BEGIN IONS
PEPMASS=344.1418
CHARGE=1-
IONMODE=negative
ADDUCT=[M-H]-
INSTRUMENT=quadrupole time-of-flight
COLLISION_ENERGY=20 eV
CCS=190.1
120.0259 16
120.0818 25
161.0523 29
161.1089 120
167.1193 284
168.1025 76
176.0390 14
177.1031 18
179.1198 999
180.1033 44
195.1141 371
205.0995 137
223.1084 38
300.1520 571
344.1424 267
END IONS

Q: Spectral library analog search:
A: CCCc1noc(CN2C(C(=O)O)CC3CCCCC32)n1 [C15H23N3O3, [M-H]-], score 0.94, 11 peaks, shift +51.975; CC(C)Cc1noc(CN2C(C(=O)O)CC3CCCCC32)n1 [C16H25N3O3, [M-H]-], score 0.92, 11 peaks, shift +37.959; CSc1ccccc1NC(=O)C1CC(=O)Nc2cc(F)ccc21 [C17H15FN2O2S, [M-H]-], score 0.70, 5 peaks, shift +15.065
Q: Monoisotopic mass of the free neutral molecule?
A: 345.1489
Q: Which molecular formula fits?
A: C18H20FN3O3
Q: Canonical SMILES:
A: O=C(O)C1CC2CCCCC2N1Cc1nc(-c2ccc(F)cc2)no1
